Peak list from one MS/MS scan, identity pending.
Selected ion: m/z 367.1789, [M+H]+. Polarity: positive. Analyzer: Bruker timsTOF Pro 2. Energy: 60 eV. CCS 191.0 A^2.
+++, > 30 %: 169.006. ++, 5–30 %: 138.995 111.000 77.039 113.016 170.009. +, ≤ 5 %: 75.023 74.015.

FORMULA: C19H27ClN2O3
NAME: 1-[(7-chloro-1,3-dioxaindan-5-yl)methyl]-N-(3-methylbutan-2-yl)piperidine-4-carboxamide
SMILES: CC(C)C(C)NC(=O)C1CCN(Cc2cc(Cl)c3c(c2)OCO3)CC1
